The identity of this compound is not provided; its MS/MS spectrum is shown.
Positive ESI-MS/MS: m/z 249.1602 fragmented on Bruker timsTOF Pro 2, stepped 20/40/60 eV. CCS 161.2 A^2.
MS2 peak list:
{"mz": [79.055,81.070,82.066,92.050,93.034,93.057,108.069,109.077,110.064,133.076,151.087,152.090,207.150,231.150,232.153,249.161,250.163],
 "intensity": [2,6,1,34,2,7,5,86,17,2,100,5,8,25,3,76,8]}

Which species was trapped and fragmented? [M+H]+
Mass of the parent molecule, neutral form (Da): 248.1525
What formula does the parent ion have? C14H21N2O2+
Annotate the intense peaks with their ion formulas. 231.150 C14H19N2O+, 207.150 C12H19N2O+, 151.087 C8H11N2O+, 109.077 C6H9N2+, 92.050 C6H6N+
Peak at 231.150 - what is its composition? C14H19N2O+
What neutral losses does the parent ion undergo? H2O (water) to 231.150; C2H2O (ketene) to 207.150
Which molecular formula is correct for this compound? C14H20N2O2
Degree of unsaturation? 6
Structural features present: amide; benzene ring
Canonical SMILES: CC(=O)Nc1cccc(NC(=O)CCC(C)C)c1
